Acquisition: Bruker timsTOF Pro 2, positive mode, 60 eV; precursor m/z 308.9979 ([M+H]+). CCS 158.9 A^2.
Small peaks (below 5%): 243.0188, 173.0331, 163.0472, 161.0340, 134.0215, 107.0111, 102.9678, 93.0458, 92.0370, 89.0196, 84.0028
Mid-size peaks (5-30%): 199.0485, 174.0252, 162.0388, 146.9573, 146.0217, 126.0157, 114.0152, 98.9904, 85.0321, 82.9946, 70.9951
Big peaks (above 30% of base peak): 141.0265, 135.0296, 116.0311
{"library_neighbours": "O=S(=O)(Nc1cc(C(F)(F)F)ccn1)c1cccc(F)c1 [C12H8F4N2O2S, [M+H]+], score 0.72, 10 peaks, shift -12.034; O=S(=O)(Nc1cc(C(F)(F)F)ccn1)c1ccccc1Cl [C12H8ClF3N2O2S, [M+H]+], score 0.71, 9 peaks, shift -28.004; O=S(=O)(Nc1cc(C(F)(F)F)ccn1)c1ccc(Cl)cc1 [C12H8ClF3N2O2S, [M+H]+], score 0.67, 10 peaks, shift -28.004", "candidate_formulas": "C7H8F3O8P (-0.9 ppm), C10H7F3N2O2S2 (+1.7 ppm), C9H7Cl2FN4O3 (+8.8 ppm); 78 CHNOPSFCl formulas within 10 ppm", "formula": "C10H7F3N2O2S2", "smiles": "O=S(=O)(Nc1cc(C(F)(F)F)ccn1)c1cccs1", "name": "N-[4-(trifluoromethyl)pyridin-2-yl]thiophene-2-sulfonamide"}
